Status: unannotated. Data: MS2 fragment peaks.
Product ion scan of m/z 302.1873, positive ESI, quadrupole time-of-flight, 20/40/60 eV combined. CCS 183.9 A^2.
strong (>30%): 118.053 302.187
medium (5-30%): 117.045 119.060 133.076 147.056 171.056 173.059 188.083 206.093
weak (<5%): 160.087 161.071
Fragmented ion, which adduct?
[M+H]+
What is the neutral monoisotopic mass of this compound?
301.1790
From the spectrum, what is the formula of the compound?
C17H23N3O2
Propose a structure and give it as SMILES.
c1cn2cc(C(=O)NCCOC3CCCCCC3)ccc2n1
